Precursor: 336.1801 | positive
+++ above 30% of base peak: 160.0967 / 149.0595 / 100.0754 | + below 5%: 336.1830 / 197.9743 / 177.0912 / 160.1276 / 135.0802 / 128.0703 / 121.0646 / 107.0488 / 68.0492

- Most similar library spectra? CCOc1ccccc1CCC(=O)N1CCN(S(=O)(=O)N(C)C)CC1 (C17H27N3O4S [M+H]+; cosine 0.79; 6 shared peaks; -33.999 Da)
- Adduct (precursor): [M+H]+
- Formulas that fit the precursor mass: C16H27F2NO2S (-0.7 ppm), C18H25NO5 (-1.3 ppm), C12H26N5O4P (+1.7 ppm), C13H25F4NO4 (+2.5 ppm), C11H25N7O3S (-3.4 ppm); 13 CHNOPSFCl formulas within 5 ppm
- Give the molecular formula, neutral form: C18H25NO5
- Determine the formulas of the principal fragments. 177.0912 C11H13O2+; 160.0967 C7H14NO3+; 149.0595 C9H9O2+; 135.0802 C9H11O+; 100.0754 C5H10NO+
- Resolved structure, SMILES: CCOc1ccccc1CCC(=O)N1CC(OC)CC1C(=O)OC
- MS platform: Orbitrap ID-X
- CE: 30% (normalized)
